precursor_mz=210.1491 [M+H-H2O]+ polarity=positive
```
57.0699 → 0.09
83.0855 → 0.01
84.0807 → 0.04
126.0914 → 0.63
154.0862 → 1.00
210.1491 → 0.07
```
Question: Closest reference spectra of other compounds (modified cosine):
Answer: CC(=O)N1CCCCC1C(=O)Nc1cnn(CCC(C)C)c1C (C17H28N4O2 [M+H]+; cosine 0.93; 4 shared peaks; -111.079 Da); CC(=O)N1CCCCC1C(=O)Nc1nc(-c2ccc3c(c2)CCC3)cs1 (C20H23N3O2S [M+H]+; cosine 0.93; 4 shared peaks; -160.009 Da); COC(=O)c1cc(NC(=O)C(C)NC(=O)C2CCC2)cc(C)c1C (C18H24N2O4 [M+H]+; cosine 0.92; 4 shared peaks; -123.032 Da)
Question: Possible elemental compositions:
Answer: C12H21NO3 (+1.1 ppm)
Question: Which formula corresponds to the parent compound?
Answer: C12H21NO3
Question: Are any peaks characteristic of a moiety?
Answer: 57.0699 = butyl cation
Question: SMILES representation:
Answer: CC(C)(C)NC(=O)CC1(C(=O)O)CCCC1
Question: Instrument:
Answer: Orbitrap ID-X
Question: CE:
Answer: NCE 20%
